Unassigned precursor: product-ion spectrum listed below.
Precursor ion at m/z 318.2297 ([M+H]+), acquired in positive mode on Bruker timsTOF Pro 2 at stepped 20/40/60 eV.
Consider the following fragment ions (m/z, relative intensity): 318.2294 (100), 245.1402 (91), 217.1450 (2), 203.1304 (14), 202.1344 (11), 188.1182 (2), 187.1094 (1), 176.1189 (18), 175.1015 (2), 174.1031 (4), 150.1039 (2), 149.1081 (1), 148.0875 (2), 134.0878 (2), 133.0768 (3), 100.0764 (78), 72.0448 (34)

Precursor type [M+H]+; M(neutral) = 318.2297 - 1.0073 = 317.2224 Da.
Searched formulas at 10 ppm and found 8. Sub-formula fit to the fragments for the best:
C15H32N3O2P -2.5 ppm, 83%
C17H27N5O +2.7 ppm, 99%
C16H32ClN3O -3.0 ppm, 84%
C16H31NO5 +6.9 ppm, 77%
Most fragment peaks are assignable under C17H27N5O, so it is kept (+2.7 ppm, RDBE 7).
Product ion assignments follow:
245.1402 C13H17N4O+, loss of diethylamine (C4H11N)
203.1304 C11H15N4+, loss of C6H13NO
202.1344 C12H16N3+, loss of C5H12N2O
176.1189 C10H14N3+, loss of C7H14N2O
174.1031 C10H12N3+, loss of C7H16N2O
100.0764 C5H10NO+, loss of C12H18N4
72.0448 C3H6NO+, loss of C14H22N4
It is N,N-diethyl-4-(5,6,7,8-tetrahydroquinazolin-2-yl)piperazine-1-carboxamide, C17H27N5O; SMILES string CCN(CC)C(=O)N1CCN(c2ncc3c(n2)CCCC3)CC1.
